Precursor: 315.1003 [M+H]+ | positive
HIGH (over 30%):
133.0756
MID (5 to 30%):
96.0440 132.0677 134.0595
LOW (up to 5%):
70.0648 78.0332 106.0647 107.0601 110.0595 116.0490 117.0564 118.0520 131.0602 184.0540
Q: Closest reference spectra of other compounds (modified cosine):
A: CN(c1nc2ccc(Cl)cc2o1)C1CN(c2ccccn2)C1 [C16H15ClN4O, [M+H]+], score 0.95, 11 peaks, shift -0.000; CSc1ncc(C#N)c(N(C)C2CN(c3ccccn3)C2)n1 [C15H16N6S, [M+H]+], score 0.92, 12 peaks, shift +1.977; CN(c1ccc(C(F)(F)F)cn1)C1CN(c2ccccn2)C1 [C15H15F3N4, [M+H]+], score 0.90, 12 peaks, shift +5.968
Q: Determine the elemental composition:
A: C13H18N2O5S
Q: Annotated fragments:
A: 110.0595 C6H8NO+, 106.0647 C7H8N+, 96.0440 C5H6NO+
Q: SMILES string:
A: Cc1cc(=O)c(OCC(=O)NCC2CCS(=O)(=O)C2)c[nH]1
Q: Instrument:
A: Orbitrap ID-X
Q: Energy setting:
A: NCE 60
